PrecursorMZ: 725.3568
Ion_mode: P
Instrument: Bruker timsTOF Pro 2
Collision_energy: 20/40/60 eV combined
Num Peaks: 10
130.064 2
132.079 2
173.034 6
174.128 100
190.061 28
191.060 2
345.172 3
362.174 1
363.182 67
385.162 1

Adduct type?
[2M+H]+
Q: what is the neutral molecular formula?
C21H22N4O2
Key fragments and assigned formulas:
363.182 C21H23N4O2+; 190.061 C9H8N3O2+; 174.128 C12H16N+; 173.034 C9H5N2O2+
Report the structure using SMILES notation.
CC(NC(=O)c1n[nH]c2ccccc2c1=O)c1cccc(N2CCCC2)c1
